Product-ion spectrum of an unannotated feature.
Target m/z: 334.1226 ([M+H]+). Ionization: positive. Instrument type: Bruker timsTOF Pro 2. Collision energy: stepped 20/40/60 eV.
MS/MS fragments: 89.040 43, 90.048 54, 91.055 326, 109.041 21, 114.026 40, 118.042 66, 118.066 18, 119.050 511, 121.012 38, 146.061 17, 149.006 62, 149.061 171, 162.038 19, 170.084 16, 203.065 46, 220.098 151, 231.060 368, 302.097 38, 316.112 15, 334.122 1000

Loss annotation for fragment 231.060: C4H9NO2
Based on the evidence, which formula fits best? C16H19N3O3S
What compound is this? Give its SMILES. COC(=O)CCNC(=O)c1cccc(CSc2nccn2C)c1
